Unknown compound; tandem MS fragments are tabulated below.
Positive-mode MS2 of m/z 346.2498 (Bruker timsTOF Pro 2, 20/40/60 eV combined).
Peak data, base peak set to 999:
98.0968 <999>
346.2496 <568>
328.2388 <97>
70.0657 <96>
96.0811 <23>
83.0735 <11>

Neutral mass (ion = [M+H]+): 346.2498 - 1.0073 = 345.2425 Da.
Candidates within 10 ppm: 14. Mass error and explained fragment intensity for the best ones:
C17H32FN3O3 -0.7 ppm, 100%
C18H36NO3P -2.2 ppm, 100%
C20H31N3O2 +2.6 ppm, 100%
C19H36ClNO2 -2.7 ppm, 100%
Candidate C20H31N3O2 preferred (+2.6 ppm, RDBE 7); candidates such as C17H32FN3O3 achieve the same coverage only with more heteroatom kinds.
Consistent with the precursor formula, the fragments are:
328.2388 C20H30N3O+, loss of water (H2O)
98.0968 C6H12N+, loss of C14H20N2O2
70.0657 C4H8N+, loss of C16H24N2O2
Candidate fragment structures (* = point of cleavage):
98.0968 *C1CCN(C)CC1
Conclusion: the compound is CN1CCC(Nc2ccccc2NC(=O)COC2CCCCC2)CC1, formula C20H31N3O2.
